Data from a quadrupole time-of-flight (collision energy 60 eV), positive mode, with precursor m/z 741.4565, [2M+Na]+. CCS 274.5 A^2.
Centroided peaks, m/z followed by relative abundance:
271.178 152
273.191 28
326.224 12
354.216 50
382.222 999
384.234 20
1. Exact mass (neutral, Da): 359.2321
2. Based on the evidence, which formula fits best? C19H29N5O2
3. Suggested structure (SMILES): C1(CC(=O)NC2CCCC23CCN(C(=O)c2n[nH]nc2C)CC3)CC1C
